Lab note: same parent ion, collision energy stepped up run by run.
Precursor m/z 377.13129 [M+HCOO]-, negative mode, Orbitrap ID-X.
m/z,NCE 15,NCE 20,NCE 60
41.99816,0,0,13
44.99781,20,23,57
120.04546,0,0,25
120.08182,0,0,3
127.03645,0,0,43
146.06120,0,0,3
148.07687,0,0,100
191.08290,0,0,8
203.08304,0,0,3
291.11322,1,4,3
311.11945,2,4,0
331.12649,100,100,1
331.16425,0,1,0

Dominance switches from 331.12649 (C18H17F2N2O2-) to 148.07687 (C9H10NO-) across the collision energy range.
{"formula": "C18H18F2N2O2", "smiles": "O=C(NCCc1cccc(F)c1F)c1cc(=O)[nH]c2c1CCCC2"}
